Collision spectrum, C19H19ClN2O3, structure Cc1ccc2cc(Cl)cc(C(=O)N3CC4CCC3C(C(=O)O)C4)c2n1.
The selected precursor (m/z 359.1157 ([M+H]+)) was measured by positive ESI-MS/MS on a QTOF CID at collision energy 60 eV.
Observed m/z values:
{"MZ": [176.027,141.058,204.022,149.016,140.050,114.047], "i": [999,994,979,516,282,65], "annotation": ["C10H7ClN+","C10H7N+","C11H7ClNO+","","C10H6N+",""]}
Ion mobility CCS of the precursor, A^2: 177.9
